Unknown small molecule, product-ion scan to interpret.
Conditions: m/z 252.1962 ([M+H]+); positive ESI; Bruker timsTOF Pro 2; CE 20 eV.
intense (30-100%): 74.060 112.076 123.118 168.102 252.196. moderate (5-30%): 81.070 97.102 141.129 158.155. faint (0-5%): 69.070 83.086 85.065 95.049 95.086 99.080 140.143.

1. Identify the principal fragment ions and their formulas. 168.102 C9H14NO2+; 158.155 C9H20NO+; 141.129 C9H17O+; 123.118 C9H15+; 112.076 C6H10NO+; 97.102 C7H13+; 81.070 C6H9+; 74.060 C3H8NO+
2. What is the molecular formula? C15H25NO2
3. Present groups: amide
4. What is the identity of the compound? N-(2-tert-butyloxan-4-yl)cyclopent-3-ene-1-carboxamide
5. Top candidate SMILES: CC(C)(C)C1CC(NC(=O)C2CC=CC2)CCO1
